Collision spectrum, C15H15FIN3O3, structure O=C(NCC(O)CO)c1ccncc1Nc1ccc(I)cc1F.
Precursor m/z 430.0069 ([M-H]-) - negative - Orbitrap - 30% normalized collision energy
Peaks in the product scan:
93.045 5
94.030 6
126.905 100
137.035 30
292.958 10
312.963 31
334.954 7
335.963 21
349.979 8
356.952 10
409.999 32
430.005 34
